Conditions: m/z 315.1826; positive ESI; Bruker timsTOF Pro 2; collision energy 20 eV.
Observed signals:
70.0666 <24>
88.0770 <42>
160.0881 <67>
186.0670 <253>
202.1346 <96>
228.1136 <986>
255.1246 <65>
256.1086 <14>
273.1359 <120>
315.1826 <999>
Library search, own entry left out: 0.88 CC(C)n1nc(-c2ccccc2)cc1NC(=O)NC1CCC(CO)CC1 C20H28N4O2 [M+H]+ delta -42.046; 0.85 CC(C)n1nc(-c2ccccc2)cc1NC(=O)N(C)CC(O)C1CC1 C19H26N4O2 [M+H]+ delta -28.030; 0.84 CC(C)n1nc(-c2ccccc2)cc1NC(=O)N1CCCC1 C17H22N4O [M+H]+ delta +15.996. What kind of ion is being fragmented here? [M+H]+. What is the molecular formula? C17H22N4O2. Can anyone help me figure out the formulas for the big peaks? 273.1359 C14H17N4O2+; 228.1136 C13H14N3O+; 202.1346 C12H16N3+; 186.0670 C10H8N3O+; 160.0881 C9H10N3+. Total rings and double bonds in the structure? 9. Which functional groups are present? alcohol, urea, benzene ring, pyrazole. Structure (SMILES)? CC(C)n1nc(-c2ccccc2)cc1NC(=O)NC1(CO)CC1.
